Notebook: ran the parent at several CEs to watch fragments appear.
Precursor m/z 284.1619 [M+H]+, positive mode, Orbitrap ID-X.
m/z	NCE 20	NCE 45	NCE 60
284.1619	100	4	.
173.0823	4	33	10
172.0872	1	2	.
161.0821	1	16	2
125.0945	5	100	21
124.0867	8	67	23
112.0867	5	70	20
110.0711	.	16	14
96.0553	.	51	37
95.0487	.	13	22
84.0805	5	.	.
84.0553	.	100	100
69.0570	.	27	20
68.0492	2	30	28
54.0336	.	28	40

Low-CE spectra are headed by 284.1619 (C14H18N7+); high-CE spectra are headed by 84.0553 (C3H6N3+).
Formula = C14H17N7
Smiles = CCn1nnc(C)c1CNc1cnn(-c2ccccc2)n1
